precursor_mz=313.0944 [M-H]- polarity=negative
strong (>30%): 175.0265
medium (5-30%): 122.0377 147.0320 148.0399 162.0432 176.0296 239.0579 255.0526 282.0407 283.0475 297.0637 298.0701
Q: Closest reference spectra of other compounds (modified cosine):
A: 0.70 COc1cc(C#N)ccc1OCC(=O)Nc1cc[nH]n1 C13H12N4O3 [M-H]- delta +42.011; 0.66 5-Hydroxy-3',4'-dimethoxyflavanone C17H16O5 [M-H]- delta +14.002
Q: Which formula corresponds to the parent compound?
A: C15H14N4O4
Q: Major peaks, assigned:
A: 297.0637 C14H9N4O4-, 239.0579 C12H7N4O2-, 175.0265 C7H3N4O2-
Q: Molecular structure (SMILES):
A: c1(NC(=O)c2cc(OC)cc(OC)c2)nnc(-c2ccoc2)[nH]1
Q: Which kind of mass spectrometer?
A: Bruker timsTOF Pro 2
Q: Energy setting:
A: 40 eV
Q: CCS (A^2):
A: 178.7
